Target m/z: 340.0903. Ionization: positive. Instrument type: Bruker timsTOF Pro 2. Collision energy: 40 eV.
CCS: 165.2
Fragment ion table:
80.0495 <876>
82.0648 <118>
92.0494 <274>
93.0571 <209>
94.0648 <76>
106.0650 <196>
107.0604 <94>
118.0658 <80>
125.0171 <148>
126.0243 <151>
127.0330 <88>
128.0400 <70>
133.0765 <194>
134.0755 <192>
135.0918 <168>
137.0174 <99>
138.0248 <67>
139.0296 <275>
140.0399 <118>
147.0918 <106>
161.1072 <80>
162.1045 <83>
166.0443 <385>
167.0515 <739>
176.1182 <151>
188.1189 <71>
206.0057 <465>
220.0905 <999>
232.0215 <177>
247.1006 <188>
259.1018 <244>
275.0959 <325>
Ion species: [M+H]+
Formula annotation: C13H17N5O2S2
Structure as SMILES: NS(=O)(=O)c1cnc(N2CCN(Cc3ccncc3)CC2)s1
